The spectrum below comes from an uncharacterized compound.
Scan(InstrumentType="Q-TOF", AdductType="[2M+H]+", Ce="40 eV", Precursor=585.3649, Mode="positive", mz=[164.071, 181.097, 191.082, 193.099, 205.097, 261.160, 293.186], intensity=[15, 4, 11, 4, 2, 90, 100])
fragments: 293.186 C16H25N2O3+; 261.160 C15H21N2O2+; 193.099 C10H13N2O2+; 191.082 C10H11N2O2+; 181.097 C9H13N2O2+; 164.071 C9H10NO2+
formula: C16H24N2O3
rdbe: 6
smiles: COC(C)(CNC(=O)c1cc(O)nc(C(C)C)c1)C1CC1
